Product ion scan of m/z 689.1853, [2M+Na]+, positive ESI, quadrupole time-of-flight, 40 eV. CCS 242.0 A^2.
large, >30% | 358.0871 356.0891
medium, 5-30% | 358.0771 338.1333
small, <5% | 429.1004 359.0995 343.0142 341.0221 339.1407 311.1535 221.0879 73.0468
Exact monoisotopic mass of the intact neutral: 333.0993. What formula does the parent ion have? C30H32Cl2N10NaO4+. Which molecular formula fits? C15H16ClN5O2. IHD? 10. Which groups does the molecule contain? amide; urea; benzene ring; pyrazole; aryl chloride. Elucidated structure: CCn1cc(NC(=O)c2cc(N3CCNC3=O)ccc2Cl)cn1. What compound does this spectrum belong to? 2-chloro-N-(1-ethyl-1H-pyrazol-4-yl)-5-(2-oxoimidazolidin-1-yl)benzamide.
